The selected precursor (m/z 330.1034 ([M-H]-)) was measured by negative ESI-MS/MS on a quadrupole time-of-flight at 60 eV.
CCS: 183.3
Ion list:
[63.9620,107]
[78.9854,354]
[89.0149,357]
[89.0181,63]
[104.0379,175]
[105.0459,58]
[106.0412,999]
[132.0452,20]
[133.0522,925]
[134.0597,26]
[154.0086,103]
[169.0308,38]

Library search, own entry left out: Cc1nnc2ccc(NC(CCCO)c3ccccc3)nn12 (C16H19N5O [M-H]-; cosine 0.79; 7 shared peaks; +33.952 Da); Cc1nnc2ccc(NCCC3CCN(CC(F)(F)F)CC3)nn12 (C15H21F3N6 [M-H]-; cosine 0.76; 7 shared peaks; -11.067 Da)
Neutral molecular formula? C15H17N5O2S
Sum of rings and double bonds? 10
Structure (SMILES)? Cc1cc(CNc2ccc3nnc(C)n3n2)ccc1S(C)(=O)=O
